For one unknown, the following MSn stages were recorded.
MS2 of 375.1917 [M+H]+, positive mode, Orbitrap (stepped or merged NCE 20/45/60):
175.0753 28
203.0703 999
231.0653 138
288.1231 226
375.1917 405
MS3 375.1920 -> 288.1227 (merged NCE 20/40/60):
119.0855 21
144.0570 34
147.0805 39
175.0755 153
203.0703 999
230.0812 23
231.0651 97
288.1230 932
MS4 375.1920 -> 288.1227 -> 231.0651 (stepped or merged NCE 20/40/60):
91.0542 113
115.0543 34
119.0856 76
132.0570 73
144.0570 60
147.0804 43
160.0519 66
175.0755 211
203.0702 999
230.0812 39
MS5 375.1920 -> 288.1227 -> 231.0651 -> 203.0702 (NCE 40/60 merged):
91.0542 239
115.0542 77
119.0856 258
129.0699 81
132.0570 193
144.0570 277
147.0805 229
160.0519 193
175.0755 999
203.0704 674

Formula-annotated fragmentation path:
C20H27N2O5+ -(C4H9NO)-> C16H18NO4+ -(C3H7N)-> C13H11O4+ -(CO)-> C12H11O3+
formula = C20H26N2O5
smiles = Cc1c(CC(=O)NCCCN2CCOCC2)c(=O)oc2c(C)c(O)ccc12
